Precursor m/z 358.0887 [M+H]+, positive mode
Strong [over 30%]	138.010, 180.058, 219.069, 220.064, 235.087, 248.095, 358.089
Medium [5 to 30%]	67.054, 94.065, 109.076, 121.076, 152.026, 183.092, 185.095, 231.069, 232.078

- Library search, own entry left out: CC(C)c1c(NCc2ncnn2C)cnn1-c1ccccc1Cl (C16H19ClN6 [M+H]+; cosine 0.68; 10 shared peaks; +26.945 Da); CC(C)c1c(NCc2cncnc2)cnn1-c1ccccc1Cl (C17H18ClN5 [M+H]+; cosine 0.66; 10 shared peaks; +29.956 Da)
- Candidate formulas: C17H16ClN5S (-0.2 ppm), C15H18ClFN3O2P (+1.4 ppm), C15H12FN7OS (+1.7 ppm), C19H17Cl2N3 (+4.1 ppm); 53 CHNOPSFCl formulas within 5 ppm
- Suggest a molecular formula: C17H16ClN5S
- Key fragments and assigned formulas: 248.095 C13H15ClN3+; 235.087 C12H14ClN3+; 231.069 C11H11N4S+; 220.064 C11H11ClN3+; 219.069 C12H12ClN2+; 121.076 C7H9N2+; 109.076 C6H9N2+; 94.065 C6H8N+
- Any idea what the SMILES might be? CC(C)c1c(NCc2nc(C#N)cs2)cnn1-c1ccccc1Cl
- MS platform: Orbitrap ID-X, MSn scans merged into one pseudo-MS2
- CE: stepped or merged NCE 20/30/40/60
